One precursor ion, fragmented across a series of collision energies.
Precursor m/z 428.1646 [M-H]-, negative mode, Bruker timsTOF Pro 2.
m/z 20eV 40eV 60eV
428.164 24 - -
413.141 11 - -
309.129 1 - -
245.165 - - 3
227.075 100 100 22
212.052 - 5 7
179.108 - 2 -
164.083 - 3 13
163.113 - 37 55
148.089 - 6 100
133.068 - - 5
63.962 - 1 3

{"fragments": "413.141 C21H23N3O4S-, 227.075 C11H15O3S-, 163.113 C11H15O-", "formula": "C22H27N3O4S", "smiles": "COc1cc(C)c(S(=O)(=O)Nc2c(C)n(C)n(-c3ccccc3)c2=O)cc1C(C)C"}
